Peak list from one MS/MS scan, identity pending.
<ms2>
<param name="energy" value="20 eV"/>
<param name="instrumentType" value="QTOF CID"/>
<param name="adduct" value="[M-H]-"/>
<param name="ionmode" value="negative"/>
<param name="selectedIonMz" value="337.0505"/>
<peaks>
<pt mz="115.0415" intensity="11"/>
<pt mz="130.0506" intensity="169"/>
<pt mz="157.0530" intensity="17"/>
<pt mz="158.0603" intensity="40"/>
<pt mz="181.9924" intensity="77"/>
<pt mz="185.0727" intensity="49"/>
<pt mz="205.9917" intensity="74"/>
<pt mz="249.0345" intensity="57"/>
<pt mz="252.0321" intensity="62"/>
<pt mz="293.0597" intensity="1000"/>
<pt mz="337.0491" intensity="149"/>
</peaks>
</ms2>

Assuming [M-H]-, what neutral mass results? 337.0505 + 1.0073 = 338.0578 Da.
Formula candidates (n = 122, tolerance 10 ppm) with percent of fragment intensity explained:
C14H14N2O6S +1.5 ppm, 100%
C17H11ClN4O2 +2.1 ppm, 100%
C16H11N4O3P +2.7 ppm, 100%
The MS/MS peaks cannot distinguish C14H14N2O6S from C17H11ClN4O2. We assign C14H14N2O6S (+1.5 ppm error, RDBE 9).
Fragment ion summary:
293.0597 C13H13N2O4S-, loss of carbon dioxide (CO2)
252.0321 C11H10NO4S-, loss of C3H3NO2
249.0345 C11H9N2O3S-, loss of C3H4O3
205.9917 C9H4NO3S-, loss of C5H9NO3
130.0506 C5H8NO3-, loss of C9H5NO3S
Verdict: O=C(O)C1CN(S(=O)(=O)c2ccccc2-c2ccno2)CCO1 (formula C14H14N2O6S).
